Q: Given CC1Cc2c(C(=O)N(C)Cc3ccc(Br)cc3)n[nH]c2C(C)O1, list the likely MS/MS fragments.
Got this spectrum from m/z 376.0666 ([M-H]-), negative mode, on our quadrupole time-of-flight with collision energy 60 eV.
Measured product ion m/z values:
Mass,I(rel)
78.9178,1.000
91.0186,0.056
107.0602,0.034
132.0554,0.023
134.0473,0.075
135.0557,0.023
176.0841,0.023
